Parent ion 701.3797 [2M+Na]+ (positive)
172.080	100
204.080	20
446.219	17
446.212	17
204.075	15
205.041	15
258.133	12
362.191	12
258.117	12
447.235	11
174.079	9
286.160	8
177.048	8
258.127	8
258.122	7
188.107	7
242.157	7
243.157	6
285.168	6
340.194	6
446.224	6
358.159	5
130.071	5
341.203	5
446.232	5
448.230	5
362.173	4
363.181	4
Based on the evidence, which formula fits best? C20H25N3O2. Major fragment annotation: 188.107 C12H14NO+. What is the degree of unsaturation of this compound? 10. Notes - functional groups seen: amide; benzene ring. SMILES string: Cc1nnc(-c2cccc(C(=O)N(CC3CC3)C3CCCCC3)c2)o1. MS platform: Bruker timsTOF Pro 2. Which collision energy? 60 eV. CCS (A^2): 271.4.
